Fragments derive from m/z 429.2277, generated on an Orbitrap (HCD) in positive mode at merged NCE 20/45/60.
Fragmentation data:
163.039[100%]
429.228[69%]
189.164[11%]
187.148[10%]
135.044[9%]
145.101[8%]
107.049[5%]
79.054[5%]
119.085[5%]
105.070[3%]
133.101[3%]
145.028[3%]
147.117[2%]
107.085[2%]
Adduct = [M+H-H2O]+
Formula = C25H34O7
Smiles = CC(=O)OC1C(O)CC2(C)C(CCC(C)C23Cc2c(O)cc(CO)c(C=O)c2O3)C1(C)C
